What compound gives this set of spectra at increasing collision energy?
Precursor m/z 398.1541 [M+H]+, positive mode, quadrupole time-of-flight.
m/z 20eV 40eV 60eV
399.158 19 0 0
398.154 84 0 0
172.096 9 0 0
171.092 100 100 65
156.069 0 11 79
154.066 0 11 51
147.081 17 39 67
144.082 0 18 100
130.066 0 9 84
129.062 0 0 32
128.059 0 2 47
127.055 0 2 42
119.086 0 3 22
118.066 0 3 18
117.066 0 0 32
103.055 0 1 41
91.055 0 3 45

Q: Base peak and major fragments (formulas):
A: 171.092 C11H11N2+; 154.066 C11H8N+; 147.081 C10H11O+; 127.055 C10H7+; 119.086 C9H11+; 103.055 C8H7+; 91.055 C7H7+
Q: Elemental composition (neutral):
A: C21H23N3O3S
Q: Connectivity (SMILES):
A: Cc1ccn(-c2ccccc2CNS(=O)(=O)CCc2ccc3c(c2)CCO3)n1
Q: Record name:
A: 2-(2,3-dihydro-1-benzofuran-5-yl)-N-{[2-(3-methyl-1H-pyrazol-1-yl)phenyl]methyl}ethane-1-sulfonamide
